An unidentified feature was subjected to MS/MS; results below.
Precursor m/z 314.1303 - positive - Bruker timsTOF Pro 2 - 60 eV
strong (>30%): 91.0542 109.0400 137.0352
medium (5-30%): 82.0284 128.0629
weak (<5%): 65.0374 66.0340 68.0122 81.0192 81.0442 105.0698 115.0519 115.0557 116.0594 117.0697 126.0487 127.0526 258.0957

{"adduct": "[M+H-H2O]+", "formula": "C17H18FN3O3", "smiles": "N1(C(=O)c2c(C(=O)O)cnn2C)CC(F)C(Cc2ccccc2)C1"}
